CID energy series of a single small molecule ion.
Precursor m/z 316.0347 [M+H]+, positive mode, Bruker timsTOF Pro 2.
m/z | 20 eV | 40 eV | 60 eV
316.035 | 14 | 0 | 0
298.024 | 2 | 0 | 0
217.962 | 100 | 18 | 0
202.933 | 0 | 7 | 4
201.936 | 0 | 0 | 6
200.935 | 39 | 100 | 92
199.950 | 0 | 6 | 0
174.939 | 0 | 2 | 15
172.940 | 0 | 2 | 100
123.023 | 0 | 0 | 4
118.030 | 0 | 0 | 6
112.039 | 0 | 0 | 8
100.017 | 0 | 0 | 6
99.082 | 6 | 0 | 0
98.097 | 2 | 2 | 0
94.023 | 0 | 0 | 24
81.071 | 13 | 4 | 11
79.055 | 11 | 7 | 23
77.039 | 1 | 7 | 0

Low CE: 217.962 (C7H6BrFNO+) most intense. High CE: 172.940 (C6H3BrF+) most intense.
Fragments	217.962 C7H6BrFNO+, 200.935 C7H3BrFO+, 172.940 C6H3BrF+, 94.023 C6H3F+, 81.071 C6H9+
Formula	C13H15BrFNO2
Smiles	O=C(NC(CCO)C1CC1)c1c(F)cccc1Br
